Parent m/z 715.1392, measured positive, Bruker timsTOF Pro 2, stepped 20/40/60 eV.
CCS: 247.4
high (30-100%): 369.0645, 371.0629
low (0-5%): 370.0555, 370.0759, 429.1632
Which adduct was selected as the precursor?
[2M+Na]+
Exact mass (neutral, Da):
346.0754
Molecular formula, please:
C14H19ClN2O4S
